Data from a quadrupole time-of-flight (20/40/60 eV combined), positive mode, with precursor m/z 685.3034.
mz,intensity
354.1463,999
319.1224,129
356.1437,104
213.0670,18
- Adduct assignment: [2M+Na]+
- Based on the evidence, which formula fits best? C14H25N3O4S
- Proposed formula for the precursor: C28H50N6NaO8S2+
- Rings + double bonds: 4
- Elucidated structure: COC1CCCC1NC(=O)N1CCC(N2CCCS2(=O)=O)C1
